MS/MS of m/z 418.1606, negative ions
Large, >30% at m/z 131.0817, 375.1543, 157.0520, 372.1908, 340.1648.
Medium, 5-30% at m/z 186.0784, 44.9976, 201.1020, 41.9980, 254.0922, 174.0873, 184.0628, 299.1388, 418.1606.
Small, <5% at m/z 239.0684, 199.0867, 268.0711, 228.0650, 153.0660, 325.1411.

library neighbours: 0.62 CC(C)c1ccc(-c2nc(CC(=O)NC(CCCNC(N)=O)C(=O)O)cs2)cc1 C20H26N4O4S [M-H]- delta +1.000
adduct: [M-H]-
neutral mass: 419.1693
formula: C20H25N3O7
neutral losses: CHNO (isocyanic acid) to 375.1543
diagnostic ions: 41.9980 = cyanate
rdbe: 10
groups: carboxylic acid; amide; methoxy; urea; benzene ring
smiles: C(CC(=O)NC(CCCNC(N)=O)C(=O)O)c1cc2c(C)cc(=O)oc2cc1OC
name: EiM08-08815
instrument: Orbitrap ID-X
collision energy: NCE 20/30/60 merged
